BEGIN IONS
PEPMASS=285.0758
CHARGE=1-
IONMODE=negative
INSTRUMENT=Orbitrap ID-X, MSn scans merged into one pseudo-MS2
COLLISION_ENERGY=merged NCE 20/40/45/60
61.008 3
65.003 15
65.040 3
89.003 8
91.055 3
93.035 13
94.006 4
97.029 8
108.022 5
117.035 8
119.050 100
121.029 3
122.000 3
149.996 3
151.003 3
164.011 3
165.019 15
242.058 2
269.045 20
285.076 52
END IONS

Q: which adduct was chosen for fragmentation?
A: [M-H]-
Q: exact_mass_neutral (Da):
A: 286.0841
Q: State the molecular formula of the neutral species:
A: C16H14O5
Q: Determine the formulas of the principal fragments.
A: 269.045 C15H9O5-; 165.019 C8H5O4-; 119.050 C8H7O-
Q: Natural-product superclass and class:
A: Shikimates and Phenylpropanoids > Flavonoids > Chalcones
Q: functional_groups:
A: ketone; phenol; methoxy; benzene ring
Q: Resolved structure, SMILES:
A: COc1cc(O)cc(O)c1C(=O)C=Cc1ccc(O)cc1
Q: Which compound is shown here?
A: Helichrysetin
Q: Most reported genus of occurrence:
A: Alpinia
